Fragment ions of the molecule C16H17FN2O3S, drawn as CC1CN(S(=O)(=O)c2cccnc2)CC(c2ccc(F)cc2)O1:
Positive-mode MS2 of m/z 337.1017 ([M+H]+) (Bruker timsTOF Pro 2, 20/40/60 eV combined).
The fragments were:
68.050   0.04 C4H6N+
79.042   0.14 C5H5N+
80.050   0.26 C5H6N+
95.036   0.08
96.045   0.15 C5H6NO+
109.045   0.26 C7H6F+
123.024   0.03 C7H4FO+
135.048   0.06
136.056   0.09 C8H7FN+
137.064   0.11
137.076   0.03 C9H10F+
144.012   0.20
148.056   0.05 C9H7FN+
150.072   0.09 C9H9FN+
161.065   0.04
176.088   0.12 C11H11FN+
188.088   0.06
192.083   0.21 C11H11FNO+
194.098   0.63 C11H13FNO+
337.103   1.00 C16H18FN2O3S+
CCS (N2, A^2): 179.0
